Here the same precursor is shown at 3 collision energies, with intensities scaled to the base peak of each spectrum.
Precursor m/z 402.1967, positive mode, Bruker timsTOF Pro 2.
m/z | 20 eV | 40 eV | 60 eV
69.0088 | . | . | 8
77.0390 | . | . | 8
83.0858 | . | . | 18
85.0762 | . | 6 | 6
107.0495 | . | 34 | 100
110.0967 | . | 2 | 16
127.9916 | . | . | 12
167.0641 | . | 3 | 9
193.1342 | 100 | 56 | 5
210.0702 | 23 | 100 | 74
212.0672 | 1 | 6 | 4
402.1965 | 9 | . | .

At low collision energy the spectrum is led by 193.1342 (C11H17N2O+); at high energy, 107.0495 (C7H7O+) takes over.
Q: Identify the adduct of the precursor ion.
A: [M+H]+
Q: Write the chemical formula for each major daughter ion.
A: 210.0702 C9H12N3OS+, 193.1342 C11H17N2O+, 127.9916 C3H2N3OS+, 110.0967 C7H12N+, 107.0495 C7H7O+, 83.0858 C6H11+
Q: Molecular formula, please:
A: C20H27N5O2S
Q: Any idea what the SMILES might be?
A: O=C(Nc1nnc(C2CCCCC2)s1)N1CCN(Cc2cccc(O)c2)CC1
